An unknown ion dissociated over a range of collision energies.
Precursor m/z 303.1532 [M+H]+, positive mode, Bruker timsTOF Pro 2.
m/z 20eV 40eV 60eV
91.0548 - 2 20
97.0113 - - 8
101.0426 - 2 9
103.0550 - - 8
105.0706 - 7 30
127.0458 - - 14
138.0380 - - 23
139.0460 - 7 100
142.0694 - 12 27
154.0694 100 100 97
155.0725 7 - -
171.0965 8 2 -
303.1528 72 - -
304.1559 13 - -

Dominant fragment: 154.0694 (C8H12NS+) at low energy, 139.0460 (C7H9NS+) at high energy.
FRAGMENTS	154.0694 C8H12NS+, 142.0694 C7H12NS+, 139.0460 C7H9NS+, 138.0380 C7H8NS+, 127.0458 C6H9NS+, 105.0706 C8H9+, 91.0548 C7H7+
FORMULA	C17H22N2OS
SMILES	CCc1nc(CCNC(=O)CCc2ccccc2)sc1C
